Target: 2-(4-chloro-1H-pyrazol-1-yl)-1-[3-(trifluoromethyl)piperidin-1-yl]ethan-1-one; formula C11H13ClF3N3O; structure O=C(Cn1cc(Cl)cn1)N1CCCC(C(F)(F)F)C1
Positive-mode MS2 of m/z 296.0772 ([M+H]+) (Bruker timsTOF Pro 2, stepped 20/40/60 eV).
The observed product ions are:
79.030/3 87.996/6 115.006/50 124.037/2 152.069/24 154.084/7 166.085/19 194.079/10 296.078/100
Collision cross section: 158.5
